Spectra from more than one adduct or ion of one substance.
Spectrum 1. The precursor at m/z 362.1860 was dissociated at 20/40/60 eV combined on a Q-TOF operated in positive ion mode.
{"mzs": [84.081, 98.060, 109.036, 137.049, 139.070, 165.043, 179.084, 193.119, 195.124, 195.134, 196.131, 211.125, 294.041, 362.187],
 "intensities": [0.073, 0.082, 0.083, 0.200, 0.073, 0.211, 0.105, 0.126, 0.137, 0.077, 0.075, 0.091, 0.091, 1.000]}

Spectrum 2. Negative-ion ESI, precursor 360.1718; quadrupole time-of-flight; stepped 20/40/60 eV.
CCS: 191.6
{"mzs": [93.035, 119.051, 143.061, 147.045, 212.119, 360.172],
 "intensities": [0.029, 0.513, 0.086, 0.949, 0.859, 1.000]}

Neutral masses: 361.1787 from 362.1860 as [M+H]+, 361.1791 from 360.1718 as [M-H]-.
Formula: C22H23N3O2
Fragments: from the [M+H]+ precursor, 165.043 C11H5N2+; 98.060 C5H8NO+; 84.081 C5H10N+
Smiles: O=C(CCc1ccccc1O)N1CCN(c2cncc3ccccc23)CC1
